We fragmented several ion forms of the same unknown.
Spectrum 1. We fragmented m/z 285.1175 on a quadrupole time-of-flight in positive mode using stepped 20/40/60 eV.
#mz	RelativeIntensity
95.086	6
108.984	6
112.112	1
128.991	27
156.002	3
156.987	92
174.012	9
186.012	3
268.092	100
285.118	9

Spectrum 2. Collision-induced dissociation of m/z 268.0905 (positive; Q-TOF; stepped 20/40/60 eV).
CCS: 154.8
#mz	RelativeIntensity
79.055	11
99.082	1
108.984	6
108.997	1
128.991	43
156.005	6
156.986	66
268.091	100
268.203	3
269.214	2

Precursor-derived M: 284.1102 from 285.1175 as [M+H]+; 284.1098 from 268.0905 as [M+H-NH3]+.
What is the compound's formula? C14H18ClFN2O
Major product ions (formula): from the [M+H]+ precursor, 268.092 C14H16ClFNO+, 174.012 C7H6ClFNO+, 156.987 C7H3ClFO+, 128.991 C6H3ClF+, 108.984 C6H2Cl+
Top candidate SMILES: NCC(NC(=O)c1ccc(F)cc1Cl)C1CCCC1
